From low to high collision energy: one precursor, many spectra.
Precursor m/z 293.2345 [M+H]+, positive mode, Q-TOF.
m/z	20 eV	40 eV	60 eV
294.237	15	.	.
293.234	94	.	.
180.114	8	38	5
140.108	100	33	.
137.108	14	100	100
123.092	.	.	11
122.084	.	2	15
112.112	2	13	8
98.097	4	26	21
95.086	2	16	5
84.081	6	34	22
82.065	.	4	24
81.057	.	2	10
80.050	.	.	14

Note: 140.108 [C8H14NO+] is the top peak at low CE, replaced by 137.108 [C8H13N2+] once the energy is high.
Fragments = 180.114 C9H14N3O+, 140.108 C8H14NO+, 137.108 C8H13N2+, 123.092 C7H11N2+, 122.084 C7H10N2+, 112.112 C7H14N+, 98.097 C6H12N+, 95.086 C7H11+
Formula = C16H28N4O
Smiles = Cc1nn(C)c(C)c1CCNC(=O)N1CCCC1C(C)C
